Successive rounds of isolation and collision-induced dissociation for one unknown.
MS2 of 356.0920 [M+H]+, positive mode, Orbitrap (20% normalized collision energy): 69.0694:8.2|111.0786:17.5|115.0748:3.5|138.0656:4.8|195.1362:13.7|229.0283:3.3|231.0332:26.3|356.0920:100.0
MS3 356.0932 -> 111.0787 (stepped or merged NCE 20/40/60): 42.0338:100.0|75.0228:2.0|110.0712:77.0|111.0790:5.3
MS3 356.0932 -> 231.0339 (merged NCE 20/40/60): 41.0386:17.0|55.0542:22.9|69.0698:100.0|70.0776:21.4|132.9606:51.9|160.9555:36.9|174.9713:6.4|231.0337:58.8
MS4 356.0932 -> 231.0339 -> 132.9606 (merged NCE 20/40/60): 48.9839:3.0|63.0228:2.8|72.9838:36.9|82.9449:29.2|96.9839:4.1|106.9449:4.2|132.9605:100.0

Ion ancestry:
C16H20Cl2N3O2+ -(C11H11Cl2O2)-> C5H9N3+
C16H20Cl2N3O2+ -(C5H7N3O)-> C11H13Cl2O+ -(C6H10O)-> C5H3Cl2+
- Deduce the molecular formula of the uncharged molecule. C16H19Cl2N3O2
- Identify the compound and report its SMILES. CC(C)(C)C(=O)C(Oc1ccc(Cl)cc1Cl)n1nc(C)nc1C
